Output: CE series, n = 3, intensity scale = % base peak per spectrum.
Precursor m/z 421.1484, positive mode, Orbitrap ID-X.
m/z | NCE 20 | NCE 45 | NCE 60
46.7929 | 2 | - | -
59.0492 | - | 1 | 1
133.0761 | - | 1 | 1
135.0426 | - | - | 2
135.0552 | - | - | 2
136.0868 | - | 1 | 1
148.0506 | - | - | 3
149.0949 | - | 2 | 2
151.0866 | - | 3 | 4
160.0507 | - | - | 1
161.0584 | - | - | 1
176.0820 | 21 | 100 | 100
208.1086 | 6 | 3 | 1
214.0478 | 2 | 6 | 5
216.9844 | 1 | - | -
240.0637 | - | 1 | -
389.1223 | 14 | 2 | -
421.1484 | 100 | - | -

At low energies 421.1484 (C20H20F3N4O3+) dominates the spectrum; 176.0820 (C9H10N3O+) does so at high energies.
Q: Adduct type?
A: [M+H]+
Q: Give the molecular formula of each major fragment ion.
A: 389.1223 C19H16F3N4O2+, 176.0820 C9H10N3O+
Q: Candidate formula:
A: C20H19F3N4O3
Q: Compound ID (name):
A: DGAT1-IN-3
Q: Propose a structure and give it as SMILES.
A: COCCN(C)c1ccc(NC(=O)c2nc(-c3ccccc3)oc2C(F)(F)F)cn1
